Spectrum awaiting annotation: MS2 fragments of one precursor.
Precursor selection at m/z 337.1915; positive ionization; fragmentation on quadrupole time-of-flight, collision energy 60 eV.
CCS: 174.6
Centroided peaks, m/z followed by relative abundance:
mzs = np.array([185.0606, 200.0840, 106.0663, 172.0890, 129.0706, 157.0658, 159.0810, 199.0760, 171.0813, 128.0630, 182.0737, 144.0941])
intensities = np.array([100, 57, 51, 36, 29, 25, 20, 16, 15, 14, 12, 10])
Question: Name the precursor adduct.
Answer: [M+H]+
Question: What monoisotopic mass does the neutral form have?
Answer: 336.1838
Question: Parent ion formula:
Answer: C21H25N2O2+
Question: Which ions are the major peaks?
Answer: 200.0840 C13H12O2+, 199.0760 C13H11O2+, 185.0606 C12H9O2+, 172.0890 C12H12O+, 159.0810 C11H11O+, 157.0658 C11H9O+, 129.0706 C10H9+, 106.0663 C7H8N+
Question: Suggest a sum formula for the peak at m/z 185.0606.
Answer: C12H9O2+
Question: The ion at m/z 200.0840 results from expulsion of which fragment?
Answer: C8H13N2
Question: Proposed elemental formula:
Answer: C21H24N2O2
Question: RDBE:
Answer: 11
Question: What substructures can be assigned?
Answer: amide; benzene ring; pyridine
Question: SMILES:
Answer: Cc1cc2c(cc1C)C1(CCO2)CC1C(=O)NC(C)c1ccccn1
